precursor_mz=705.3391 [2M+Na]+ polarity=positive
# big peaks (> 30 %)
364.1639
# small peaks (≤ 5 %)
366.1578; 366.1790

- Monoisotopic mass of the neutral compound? 341.1739
- Empirical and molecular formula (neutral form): C19H23N3O3
- Instrument: Bruker timsTOF Pro 2
- CE: 20 eV
- CCS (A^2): 250.6
